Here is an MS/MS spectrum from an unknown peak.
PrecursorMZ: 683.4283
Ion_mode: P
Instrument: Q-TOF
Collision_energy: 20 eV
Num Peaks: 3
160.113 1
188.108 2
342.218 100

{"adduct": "[2M+H]+", "fragments": "342.218 C20H28N3O2+", "formula": "C20H27N3O2", "rdbe": "9", "groups": "lactam, urea, benzene ring, pyrrolidine", "smiles": "O=C(NCC1CC(=O)N(C2CC2)C1)N1CCC(Cc2ccccc2)C1", "name": "3-benzyl-N-[(1-cyclopropyl-5-oxopyrrolidin-3-yl)methyl]pyrrolidine-1-carboxamide"}
